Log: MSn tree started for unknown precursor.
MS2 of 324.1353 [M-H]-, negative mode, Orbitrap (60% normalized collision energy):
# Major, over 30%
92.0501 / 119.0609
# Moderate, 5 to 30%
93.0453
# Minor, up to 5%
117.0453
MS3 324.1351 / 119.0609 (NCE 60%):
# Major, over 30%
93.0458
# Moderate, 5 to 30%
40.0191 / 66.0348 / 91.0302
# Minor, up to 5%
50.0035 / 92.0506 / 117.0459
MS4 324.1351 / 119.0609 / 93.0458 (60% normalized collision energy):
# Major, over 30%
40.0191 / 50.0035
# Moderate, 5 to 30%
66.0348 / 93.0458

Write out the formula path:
C18H18N3O3-, minus C11H11NO3 gives C7H7N2-, minus C2H2 gives C5H5N2-
Formula	C18H19N3O3
Smiles	O=C(O)c1cccc(N2CCCC(C(=O)Nc3ccccc3)C2)n1
